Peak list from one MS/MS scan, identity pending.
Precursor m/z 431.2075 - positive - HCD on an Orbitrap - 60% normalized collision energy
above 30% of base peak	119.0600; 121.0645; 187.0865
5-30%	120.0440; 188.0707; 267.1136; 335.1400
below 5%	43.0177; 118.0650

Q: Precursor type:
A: [M+H]+
Q: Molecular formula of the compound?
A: C25H26N4O3
Q: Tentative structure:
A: COc1ccc(CC(=O)Nc2ccc(-c3nc(Cn4nc(C)cc4C)c(C)o3)cc2)cc1
Q: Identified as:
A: N-(4-{4-[(3,5-dimethyl-1H-pyrazol-1-yl)methyl]-5-methyl-1,3-oxazol-2-yl}phenyl)-2-(4-methoxyphenyl)acetamide
